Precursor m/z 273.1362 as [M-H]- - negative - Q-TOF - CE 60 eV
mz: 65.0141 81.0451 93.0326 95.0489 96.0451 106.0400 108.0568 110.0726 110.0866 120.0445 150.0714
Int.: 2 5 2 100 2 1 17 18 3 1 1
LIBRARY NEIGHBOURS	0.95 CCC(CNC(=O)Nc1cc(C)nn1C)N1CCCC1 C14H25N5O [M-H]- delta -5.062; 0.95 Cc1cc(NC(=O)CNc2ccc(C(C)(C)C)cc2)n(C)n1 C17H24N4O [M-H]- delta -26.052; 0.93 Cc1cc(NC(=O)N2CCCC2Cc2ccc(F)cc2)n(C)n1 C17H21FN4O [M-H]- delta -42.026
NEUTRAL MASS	274.1430
FORMULA	C14H18N4O2
SMILES	C(Nc1ccccc1OC)C(=O)Nc1cc(C)nn1C
